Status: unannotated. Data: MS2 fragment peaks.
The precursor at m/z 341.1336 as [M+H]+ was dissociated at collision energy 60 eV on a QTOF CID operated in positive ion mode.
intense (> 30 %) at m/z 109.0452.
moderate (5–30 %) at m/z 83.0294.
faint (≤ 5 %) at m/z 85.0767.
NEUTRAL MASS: 340.1257
FRAGMENTS: 109.0452 C7H6F+, 85.0767 C4H9N2+
DIAGNOSTIC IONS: 109.0452 = fluorobenzyl
FORMULA: C16H21FN2O3S
GROUPS: amide; sulfonamide; benzene ring; piperazine; aryl fluoride
SMILES: O=C(C1CCC1)N1CCN(S(=O)(=O)Cc2cccc(F)c2)CC1
NAME: 1-cyclobutanecarbonyl-4-[(3-fluorophenyl)methanesulfonyl]piperazine
